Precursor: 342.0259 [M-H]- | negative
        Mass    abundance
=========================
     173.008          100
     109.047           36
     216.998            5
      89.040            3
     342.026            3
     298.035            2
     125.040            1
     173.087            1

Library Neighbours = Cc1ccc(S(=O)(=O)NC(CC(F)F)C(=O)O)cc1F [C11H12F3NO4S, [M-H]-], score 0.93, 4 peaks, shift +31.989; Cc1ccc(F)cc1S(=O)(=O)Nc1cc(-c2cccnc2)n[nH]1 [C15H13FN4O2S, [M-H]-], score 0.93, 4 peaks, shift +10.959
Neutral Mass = 343.0326
Formula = C14H11F2NO5S
Fragments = 216.998 C8H6FO4S-, 173.008 C7H6FO2S-
Smiles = Cc1cc(S(=O)(=O)Nc2c(O)cccc2F)cc(C(=O)O)c1F
Instrument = Bruker timsTOF Pro 2
Collision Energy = 20/40/60 eV combined
Ccs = 158.8
